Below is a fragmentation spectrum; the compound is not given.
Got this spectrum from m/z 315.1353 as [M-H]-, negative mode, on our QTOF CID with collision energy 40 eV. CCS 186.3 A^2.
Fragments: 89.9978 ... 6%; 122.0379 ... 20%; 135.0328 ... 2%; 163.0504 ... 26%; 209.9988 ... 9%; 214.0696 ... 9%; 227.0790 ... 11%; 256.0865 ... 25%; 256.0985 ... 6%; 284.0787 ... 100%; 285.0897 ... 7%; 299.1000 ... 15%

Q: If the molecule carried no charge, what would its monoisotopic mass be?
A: 316.1423
Q: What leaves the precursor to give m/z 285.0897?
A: C2H6
Q: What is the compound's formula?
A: C17H20N2O4
Q: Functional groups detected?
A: ester, methoxy, benzene ring, pyridine
Q: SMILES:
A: CCOC(=O)c1ccc(NCc2ccc(OC)c(OC)c2)cn1
Q: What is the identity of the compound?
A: ethyl 5-{[(3,4-dimethoxyphenyl)methyl]amino}pyridine-2-carboxylate
